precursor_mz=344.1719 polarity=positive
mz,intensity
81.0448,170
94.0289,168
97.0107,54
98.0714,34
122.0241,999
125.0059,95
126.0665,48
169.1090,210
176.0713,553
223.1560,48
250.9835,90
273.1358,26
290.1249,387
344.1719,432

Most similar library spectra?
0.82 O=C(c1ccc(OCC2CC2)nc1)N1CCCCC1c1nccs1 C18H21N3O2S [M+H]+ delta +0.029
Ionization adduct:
[M+H]+
Exact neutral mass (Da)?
343.1644
Formula:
C17H21N5O3
MS2 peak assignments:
290.1249 C13H16N5O3+, 176.0713 C10H10NO2+, 169.1090 C7H13N4O+, 126.0665 C5H8N3O+, 122.0241 C6H4NO2+, 98.0714 C4H8N3+, 94.0289 C5H4NO+, 81.0448 C4H5N2+
Can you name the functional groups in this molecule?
amide; pyridine; morpholine
What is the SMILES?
Cc1n[nH]c(C2CN(C(=O)c3ccc(OCC4CC4)nc3)CCO2)n1
Proper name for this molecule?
4-[6-(cyclopropylmethoxy)pyridine-3-carbonyl]-2-(3-methyl-1H-1,2,4-triazol-5-yl)morpholine
Instrument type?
Bruker timsTOF Pro 2
CE:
20/40/60 eV combined
Collision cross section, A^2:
188.8
